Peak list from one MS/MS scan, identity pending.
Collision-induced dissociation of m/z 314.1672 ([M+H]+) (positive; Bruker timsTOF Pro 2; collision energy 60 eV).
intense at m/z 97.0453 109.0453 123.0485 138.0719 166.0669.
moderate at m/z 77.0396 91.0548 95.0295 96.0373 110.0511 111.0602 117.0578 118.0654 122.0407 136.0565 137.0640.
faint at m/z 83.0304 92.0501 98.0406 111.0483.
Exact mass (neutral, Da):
313.1590
Which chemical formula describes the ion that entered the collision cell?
C18H21FN3O+
Write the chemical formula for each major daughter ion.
166.0669 C9H9FNO+; 138.0719 C8H9FN+; 123.0485 C7H6FN+; 109.0453 C7H6F+; 97.0453 C6H6F+
Q: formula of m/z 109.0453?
C7H6F+
Product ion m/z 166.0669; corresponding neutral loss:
C9H12N2
Identify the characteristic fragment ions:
109.0453 = fluorobenzyl
MolecularFormula:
C18H20FN3O
Compute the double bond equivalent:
10
Which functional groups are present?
amide; aniline nitrogen; benzene ring; pyridine; aryl fluoride
Structure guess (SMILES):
c1c(N(C)C)ccc(C(=O)N(Cc2ccccn2)C2CC2)c1F
